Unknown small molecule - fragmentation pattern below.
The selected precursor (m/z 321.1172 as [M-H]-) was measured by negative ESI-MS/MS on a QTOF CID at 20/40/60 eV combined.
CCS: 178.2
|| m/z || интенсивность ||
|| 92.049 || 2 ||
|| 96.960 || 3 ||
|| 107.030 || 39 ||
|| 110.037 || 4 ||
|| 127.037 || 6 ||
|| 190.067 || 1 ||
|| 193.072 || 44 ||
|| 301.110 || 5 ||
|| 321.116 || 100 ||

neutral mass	322.1241
precursor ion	C15H15F2N4O2-
fragments	301.110 C15H14FN4O2-, 193.072 C8H9N4O2-, 127.037 C7H5F2-, 110.037 C4H4N3O-, 107.030 C7H4F-
neutral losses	FH (hydrogen fluoride) to 301.110
formula	C15H16F2N4O2
rdbe	9
groups	amide; benzene ring; aryl fluoride
smiles	c1(F)cc(F)c(C(=O)NC2CCOC2c2nc(C)n[nH]2)cc1C
name	2,4-difluoro-5-methyl-N-[(2R,3S)-2-(3-methyl-1H-1,2,4-triazol-5-yl)oxolan-3-yl]benzamide
